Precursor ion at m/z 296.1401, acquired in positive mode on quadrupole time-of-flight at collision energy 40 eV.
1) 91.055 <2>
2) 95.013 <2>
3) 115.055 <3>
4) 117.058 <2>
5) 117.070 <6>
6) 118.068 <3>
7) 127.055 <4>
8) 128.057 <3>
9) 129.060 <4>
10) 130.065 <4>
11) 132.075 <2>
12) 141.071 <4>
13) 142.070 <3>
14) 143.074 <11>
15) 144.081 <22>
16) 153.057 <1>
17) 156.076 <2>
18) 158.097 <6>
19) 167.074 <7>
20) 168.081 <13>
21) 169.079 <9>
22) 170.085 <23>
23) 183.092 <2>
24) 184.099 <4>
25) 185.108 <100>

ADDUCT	[M+H]+
NEUTRAL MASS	295.1321
FORMULA	C17H17N3O2
FRAGMENTS	185.108 C12H13N2+; 170.085 C11H10N2+; 168.081 C12H10N+
SMILES	Cc1cc(C)n(-c2ccccc2CNC(=O)c2ccco2)n1
